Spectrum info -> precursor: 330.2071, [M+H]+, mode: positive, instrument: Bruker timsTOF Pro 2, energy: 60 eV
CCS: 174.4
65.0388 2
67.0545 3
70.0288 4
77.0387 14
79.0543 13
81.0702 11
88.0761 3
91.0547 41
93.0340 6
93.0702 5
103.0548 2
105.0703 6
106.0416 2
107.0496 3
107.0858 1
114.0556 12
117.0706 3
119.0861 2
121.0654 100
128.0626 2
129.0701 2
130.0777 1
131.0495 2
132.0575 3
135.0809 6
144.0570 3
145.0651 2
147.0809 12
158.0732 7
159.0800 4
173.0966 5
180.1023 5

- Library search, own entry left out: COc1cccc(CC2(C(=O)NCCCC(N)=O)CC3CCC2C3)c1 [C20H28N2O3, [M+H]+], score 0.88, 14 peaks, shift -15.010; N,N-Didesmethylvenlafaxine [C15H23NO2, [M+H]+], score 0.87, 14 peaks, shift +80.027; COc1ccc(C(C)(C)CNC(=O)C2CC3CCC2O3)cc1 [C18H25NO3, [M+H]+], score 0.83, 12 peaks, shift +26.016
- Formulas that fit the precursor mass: C11H29FN5O3P (+1.9 ppm), C20H27NO3 (+2.2 ppm), C10H25F2N7O3 (+3.4 ppm); 18 CHNOPSFCl formulas within 10 ppm
- Determine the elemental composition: C20H27NO3
- Annotate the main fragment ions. 121.0654 C8H9O+, 91.0547 C7H7+, 77.0387 C6H5+
- Any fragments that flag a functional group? 91.0547 = benzyl/tropylium, 77.0387 = phenyl
- SMILES: COc1cccc(CC2(C(=O)N3CCOCC3)CC3CCC2C3)c1
